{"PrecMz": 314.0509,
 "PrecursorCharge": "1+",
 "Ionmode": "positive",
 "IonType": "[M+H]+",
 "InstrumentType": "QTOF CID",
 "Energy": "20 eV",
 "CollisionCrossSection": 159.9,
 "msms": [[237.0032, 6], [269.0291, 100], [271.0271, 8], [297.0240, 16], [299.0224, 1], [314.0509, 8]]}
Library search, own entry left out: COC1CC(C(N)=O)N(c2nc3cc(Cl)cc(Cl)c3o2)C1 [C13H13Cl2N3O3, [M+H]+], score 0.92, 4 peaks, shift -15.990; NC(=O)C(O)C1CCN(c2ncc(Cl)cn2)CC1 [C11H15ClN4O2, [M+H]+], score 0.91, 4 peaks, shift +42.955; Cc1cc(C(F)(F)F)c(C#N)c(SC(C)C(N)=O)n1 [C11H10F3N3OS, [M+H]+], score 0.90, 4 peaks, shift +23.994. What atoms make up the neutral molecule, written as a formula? C12H16BrN3O2. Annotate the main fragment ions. 297.0240 C12H14BrN2O2+; 269.0291 C11H14BrN2O+; 237.0032 C10H10BrN2+. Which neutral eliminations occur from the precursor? H3N (ammonia) to 297.0240, CH3NO (formamide (or NH3 + CO)) to 269.0291. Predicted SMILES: COC1CC(C(N)=O)N(c2cc(C)c(Br)cn2)C1.
